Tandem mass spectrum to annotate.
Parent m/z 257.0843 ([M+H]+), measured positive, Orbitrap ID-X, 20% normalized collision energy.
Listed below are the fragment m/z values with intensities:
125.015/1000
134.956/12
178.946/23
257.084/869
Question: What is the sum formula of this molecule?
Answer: C15H13ClN2
Question: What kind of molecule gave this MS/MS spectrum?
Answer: Organoheterocyclic compounds / Benzimidazoles
Question: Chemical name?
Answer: Chlormidazole
Question: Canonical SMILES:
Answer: Cc1nc2ccccc2n1Cc1ccc(Cl)cc1
